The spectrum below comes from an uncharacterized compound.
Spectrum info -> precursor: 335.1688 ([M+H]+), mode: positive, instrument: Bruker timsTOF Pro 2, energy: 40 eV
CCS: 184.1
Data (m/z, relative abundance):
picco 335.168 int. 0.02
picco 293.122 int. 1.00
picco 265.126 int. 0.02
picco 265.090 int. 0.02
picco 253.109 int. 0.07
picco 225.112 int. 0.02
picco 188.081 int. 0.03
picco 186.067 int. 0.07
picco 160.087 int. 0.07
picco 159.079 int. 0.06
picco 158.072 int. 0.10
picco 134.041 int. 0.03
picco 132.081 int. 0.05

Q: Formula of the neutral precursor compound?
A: C17H20F2N4O
Q: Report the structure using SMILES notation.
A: C1(F)CN(C(=O)c2cc(C3CC3)nc3c2cnn3C(C)C)CC1F
